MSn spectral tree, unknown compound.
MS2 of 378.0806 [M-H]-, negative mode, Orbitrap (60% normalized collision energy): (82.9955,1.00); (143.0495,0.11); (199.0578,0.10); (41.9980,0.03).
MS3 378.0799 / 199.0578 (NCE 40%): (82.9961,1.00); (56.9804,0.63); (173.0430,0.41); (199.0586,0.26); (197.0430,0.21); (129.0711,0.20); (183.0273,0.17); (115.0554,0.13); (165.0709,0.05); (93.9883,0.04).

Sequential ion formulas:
C21H16NO4S-, minus C8H5NO4 gives C13H11S-
Question: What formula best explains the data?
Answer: C21H17NO4S
Question: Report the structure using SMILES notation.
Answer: Cc1ccc(C(O)=C2C(=O)C(=O)N(Cc3ccco3)C2c2cccs2)cc1
